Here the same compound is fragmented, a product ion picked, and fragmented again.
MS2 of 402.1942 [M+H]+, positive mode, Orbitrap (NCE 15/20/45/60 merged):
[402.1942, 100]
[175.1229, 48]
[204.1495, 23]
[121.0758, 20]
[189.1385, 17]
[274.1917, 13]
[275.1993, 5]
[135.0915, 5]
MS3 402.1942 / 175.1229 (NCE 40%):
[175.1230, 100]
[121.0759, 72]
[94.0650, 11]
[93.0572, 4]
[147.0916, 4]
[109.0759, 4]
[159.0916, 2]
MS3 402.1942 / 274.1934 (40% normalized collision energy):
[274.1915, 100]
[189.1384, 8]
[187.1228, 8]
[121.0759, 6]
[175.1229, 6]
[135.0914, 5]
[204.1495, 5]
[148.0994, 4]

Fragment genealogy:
C22H29ClN3O2+, minus C11H14ClNO2 gives C11H15N2+
What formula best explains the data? C22H28ClN3O2. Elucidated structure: Cc1cc(N2CCC(CNC(=O)C(C)(C)Oc3ccc(Cl)cc3)CC2)ccn1.
